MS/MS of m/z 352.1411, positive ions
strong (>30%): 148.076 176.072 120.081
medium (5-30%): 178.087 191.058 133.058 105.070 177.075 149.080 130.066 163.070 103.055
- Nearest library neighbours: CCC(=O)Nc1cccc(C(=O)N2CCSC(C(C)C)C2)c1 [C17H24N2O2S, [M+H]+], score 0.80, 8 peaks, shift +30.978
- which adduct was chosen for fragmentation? [M+H]+
- Molecular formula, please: C18H17N5O3
- Which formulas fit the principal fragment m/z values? 178.087 C10H12NO2+; 176.072 C10H10NO2+; 148.076 C9H10NO+; 130.066 C9H8N+; 120.081 C8H10N+; 103.055 C8H7+
- Inferred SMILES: Cc1cc2c(cc1NC(=O)C(C)n1nnc(-c3ccccc3)n1)OCO2
- Instrument: Bruker timsTOF Pro 2
- Which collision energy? 40 eV
- CCS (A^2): 187.1
